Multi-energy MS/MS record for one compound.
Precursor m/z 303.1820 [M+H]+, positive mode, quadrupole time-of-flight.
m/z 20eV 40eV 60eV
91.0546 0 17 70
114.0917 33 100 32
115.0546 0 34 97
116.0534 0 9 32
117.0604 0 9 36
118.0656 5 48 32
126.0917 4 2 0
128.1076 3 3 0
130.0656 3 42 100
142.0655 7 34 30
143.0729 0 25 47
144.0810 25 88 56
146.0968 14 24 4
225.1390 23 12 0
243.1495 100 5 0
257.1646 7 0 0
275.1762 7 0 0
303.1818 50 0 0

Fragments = 114.0917 C6H12NO+; 91.0546 C7H7+
Formula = C16H22N4O2
Smiles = COCc1ccccc1-n1cc(CN2CCC(O)CC2)nn1
Name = 1-({1-[2-(methoxymethyl)phenyl]-1H-1,2,3-triazol-4-yl}methyl)piperidin-4-ol
